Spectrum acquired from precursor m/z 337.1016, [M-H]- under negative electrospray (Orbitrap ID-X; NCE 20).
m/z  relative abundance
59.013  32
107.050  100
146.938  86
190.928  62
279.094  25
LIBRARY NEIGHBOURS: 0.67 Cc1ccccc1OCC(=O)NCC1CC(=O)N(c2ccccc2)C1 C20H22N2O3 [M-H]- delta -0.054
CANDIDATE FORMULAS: C19H18N2O2S (-0.1 ppm), C14H18F4N2OS (+3.8 ppm), C21H19ClO2 (+4.5 ppm); 40 CHNOPSFCl formulas within 5 ppm
FORMULA: C19H18N2O2S
PRECURSOR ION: C19H17N2O2S-
SMILES: Cc1ccccc1OCC(=O)NCc1cncc(-c2ccsc2)c1
